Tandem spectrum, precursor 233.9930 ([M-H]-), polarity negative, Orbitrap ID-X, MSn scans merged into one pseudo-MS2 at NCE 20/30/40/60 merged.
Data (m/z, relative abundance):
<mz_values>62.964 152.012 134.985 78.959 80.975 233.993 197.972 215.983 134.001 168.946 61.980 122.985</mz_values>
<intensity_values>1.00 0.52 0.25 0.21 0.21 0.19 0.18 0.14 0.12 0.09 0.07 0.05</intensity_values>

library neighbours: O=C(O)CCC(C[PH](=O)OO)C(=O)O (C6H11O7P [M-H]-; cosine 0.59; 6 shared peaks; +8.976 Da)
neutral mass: 235.0011
formula: C3H11NO7P2
fragments: 215.983 C3H8NO6P2-; 197.972 C3H6NO5P2-; 152.012 C3H7NO4P-; 134.985 C3H4O4P-; 134.001 C3H5NO3P-; 80.975 H2O3P-; 78.959 O3P-; 62.964 O2P-
smiles: OC(CCN)(P(=O)(O)O)P(=O)(O)O
name: Pamidronic acid
